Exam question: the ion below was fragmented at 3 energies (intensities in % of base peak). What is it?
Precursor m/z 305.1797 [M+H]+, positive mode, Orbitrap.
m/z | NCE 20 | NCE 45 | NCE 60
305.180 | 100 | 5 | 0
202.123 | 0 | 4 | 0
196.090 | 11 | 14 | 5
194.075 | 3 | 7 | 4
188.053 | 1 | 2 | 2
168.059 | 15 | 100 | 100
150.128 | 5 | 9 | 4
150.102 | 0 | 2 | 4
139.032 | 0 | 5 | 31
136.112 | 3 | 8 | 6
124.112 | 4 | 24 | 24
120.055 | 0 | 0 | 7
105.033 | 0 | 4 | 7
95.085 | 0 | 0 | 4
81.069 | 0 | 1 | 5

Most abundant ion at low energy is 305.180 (C16H25N4S+); at high energy it is 168.059 (C7H10N3S+).
fragments	196.090 C9H14N3S+; 168.059 C7H10N3S+; 139.032 C6H7N2S+; 124.112 C8H14N+
formula	C16H24N4S
name	4-methyl-2-(methylsulfanyl)-6-(3-{octahydrocyclopenta[c]pyrrol-2-yl}azetidin-1-yl)pyrimidine
smiles	CSc1nc(C)cc(N2CC(N3CC4CCCC4C3)C2)n1
